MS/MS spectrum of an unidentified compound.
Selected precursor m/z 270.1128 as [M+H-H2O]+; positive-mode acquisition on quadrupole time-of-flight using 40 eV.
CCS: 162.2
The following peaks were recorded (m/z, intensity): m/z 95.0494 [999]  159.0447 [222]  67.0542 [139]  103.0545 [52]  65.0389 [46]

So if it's [M+H-H2O]+, the molecule itself is 270.1128 + 17.0033 = 287.1161 Da.
There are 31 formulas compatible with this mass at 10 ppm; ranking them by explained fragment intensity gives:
C16H17NO4 +1.2 ppm, 100%
C9H17N7O2S -1.2 ppm, 100%
C13H18FNO5 -2.8 ppm, 100%
C11H18ClN5O2 +4.1 ppm, 100%
C10H18N5O3P +4.7 ppm, 100%
Equal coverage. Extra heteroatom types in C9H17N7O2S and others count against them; C16H17NO4 stands (+1.2 ppm, RDBE 9).
Formulas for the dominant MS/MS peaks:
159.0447 C10H7O2+, loss of C6H9NO
103.0545 C8H7+, loss of C8H9NO3
95.0494 C6H7O+, loss of C10H9NO2
67.0542 C5H7+, loss of C11H9NO3
65.0389 C5H5+, loss of C11H11NO3
Assign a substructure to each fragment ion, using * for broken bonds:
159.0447 *C(=O)c1cc2cc(C)ccc2o1
95.0494 *C(=O)C1CCCC1*
67.0542 *C1CCCC1*
65.0389 *C1CCCC1*
Verdict: Cc1ccc2oc(C(=O)NC3CCCC3C(=O)O)cc2c1 (formula C16H17NO4).
